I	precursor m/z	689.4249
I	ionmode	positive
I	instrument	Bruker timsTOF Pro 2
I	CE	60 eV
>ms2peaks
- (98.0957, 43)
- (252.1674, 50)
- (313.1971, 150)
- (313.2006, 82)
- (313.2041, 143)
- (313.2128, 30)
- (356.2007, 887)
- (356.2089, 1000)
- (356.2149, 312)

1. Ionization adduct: [2M+Na]+
2. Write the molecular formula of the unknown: C17H27N5O2
3. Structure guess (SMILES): Cc1cnn(CC2CCCCN2C(=O)C2CCCN(C(N)=O)C2)c1
